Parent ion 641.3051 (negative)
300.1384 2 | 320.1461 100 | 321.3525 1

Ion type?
[2M-H]-
Monoisotopic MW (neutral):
321.1552
State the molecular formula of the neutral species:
C15H22F3NO3
Precursor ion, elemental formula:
C30H43F6N2O6-
Which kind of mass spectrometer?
Bruker timsTOF Pro 2
Collision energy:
20 eV
CCS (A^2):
264.6
